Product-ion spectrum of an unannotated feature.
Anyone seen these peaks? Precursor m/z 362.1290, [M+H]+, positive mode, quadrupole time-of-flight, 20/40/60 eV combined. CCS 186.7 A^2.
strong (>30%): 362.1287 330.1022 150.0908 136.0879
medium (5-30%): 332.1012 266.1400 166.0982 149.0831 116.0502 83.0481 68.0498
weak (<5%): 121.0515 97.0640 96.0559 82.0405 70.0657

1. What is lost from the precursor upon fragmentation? CH4O (methanol) to 330.1022
2. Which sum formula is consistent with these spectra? C16H19N5O3S
3. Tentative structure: COCc1nc2n(n1)CCCC2NS(=O)(=O)c1ccc(C#N)cc1C
4. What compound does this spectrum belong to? 4-cyano-N-[2-(methoxymethyl)-5H,6H,7H,8H-[1,2,4]triazolo[1,5-a]pyridin-8-yl]-2-methylbenzene-1-sulfonamide
